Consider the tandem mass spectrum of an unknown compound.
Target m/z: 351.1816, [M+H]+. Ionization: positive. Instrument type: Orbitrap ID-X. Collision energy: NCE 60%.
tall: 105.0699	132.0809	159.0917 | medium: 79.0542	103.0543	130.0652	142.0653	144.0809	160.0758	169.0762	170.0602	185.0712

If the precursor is [M+H]+, then M = 351.1816 - 1.0073 = 350.1743 Da.
23 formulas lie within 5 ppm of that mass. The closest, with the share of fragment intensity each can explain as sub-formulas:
C20H22N4O2 +0.1 ppm, 100%
C17H23FN4O3 -3.1 ppm, 100%
C13H19FN10O +4.5 ppm, 100%
Tied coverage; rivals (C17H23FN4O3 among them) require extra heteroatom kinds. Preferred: C20H22N4O2, +0.1 ppm, RDBE 12.
Subformula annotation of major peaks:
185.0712 C11H9N2O+, loss of C9H14N2O
170.0602 C11H8NO+, loss of C9H15N3O
169.0762 C11H9N2+, loss of C9H14N2O2
159.0917 C10H11N2+, loss of C10H12N2O2; tryptophan immonium
144.0809 C10H10N+, loss of C10H13N3O2
142.0653 C10H8N+, loss of C10H15N3O2
132.0809 C9H10N+, loss of C11H13N3O2
130.0652 C9H8N+, loss of C11H15N3O2; indolylmethyl (quinolinium)
105.0699 C8H9+, loss of C12H14N4O2
Q: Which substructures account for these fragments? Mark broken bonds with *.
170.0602 *C(=O)C(*)Cc1c[nH]c2ccccc12
159.0917 *NC(*)Cc1c[nH]c2ccccc12
144.0809 *C(*)Cc1c[nH]c2ccccc12
142.0653 *C(*)Cc1c[nH]c2ccccc12
Spectrum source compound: CC(NC(=O)C(Cc1c[nH]c2ccccc12)NC(N)=O)c1ccccc1, C20H22N4O2.
